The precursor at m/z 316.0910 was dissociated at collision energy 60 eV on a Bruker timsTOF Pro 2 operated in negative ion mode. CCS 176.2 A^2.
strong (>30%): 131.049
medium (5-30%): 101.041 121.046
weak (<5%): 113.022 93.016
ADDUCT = [M-H]-
NEUTRAL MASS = 317.0976
FORMULA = C16H13F2N3O2
PRECURSOR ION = C16H12F2N3O2-
FRAGMENTS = 121.046 C8H6F-
SMILES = c1(C(F)F)ccc(CNc2ccc3[nH]nc(C(=O)O)c3c2)cc1
NAME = 5-({[4-(difluoromethyl)phenyl]methyl}amino)-1H-indazole-3-carboxylic acid
